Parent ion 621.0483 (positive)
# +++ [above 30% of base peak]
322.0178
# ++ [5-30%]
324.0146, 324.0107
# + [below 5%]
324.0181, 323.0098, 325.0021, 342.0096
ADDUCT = [2M+Na]+
FORMULA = C12H13NO4S2
PRECURSOR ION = C24H26N2NaO8S4+
FRAGMENTS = 322.0178 C12H13NNaO4S2+
INSTRUMENT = Bruker timsTOF Pro 2
COLLISION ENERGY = 40 eV
CCS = 224.8
